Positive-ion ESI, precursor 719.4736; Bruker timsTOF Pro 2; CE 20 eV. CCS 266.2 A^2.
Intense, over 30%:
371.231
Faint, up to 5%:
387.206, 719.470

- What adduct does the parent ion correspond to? [2M+Na]+
- Based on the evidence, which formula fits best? C20H32N2O3
- Sum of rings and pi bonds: 6
